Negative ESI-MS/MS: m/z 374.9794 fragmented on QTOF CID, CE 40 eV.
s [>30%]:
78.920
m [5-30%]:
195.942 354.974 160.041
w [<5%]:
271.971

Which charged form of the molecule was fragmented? [M-H]-. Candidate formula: C16H10BrFN2O3. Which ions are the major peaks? 354.974 C16H8BrN2O3-, 78.920 Br-. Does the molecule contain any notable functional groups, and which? amide, imide, benzene ring, aryl fluoride, aryl bromide. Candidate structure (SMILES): CN1C(=O)c2ccc(C(=O)Nc3ccc(Br)cc3F)cc2C1=O.
